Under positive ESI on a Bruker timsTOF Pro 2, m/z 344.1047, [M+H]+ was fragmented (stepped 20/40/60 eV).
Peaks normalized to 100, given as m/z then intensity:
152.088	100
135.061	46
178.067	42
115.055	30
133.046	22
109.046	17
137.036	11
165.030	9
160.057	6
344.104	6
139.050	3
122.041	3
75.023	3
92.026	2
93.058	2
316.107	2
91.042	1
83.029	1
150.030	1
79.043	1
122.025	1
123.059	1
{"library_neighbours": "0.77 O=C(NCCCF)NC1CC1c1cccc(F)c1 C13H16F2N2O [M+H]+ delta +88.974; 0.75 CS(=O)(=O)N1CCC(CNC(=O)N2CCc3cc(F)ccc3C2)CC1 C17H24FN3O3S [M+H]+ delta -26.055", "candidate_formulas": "C14H15F2N3O5 (-1.6 ppm), C17H14FN3O4 (+1.7 ppm), C16H19ClFNO4 (-3.6 ppm), C9H18F5N3O3S (-4.3 ppm); 79 CHNOPSFCl formulas within 10 ppm", "formula": "C17H14FN3O4", "groups": "amide; nitro; benzene ring; aryl fluoride", "smiles": "O=C(Nc1cccc([N+](=O)[O-])c1)C(=O)NC1(c2cccc(F)c2)CC1"}
